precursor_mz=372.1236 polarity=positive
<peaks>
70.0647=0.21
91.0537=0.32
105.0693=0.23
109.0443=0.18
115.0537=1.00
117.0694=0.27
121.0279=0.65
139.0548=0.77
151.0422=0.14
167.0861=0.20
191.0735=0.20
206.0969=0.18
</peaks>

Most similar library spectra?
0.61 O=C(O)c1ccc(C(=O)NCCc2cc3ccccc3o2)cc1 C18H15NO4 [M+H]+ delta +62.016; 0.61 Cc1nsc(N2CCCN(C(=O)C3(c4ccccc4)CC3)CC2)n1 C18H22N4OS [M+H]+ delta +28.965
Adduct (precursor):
[M+H]+
From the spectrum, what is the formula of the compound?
C20H18FNO5
Please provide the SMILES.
CCC1Oc2ccccc2C(=O)N(CC(=O)c2cc(F)ccc2OC)C1=O
Which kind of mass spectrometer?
Orbitrap ID-X
Energy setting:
NCE 60%
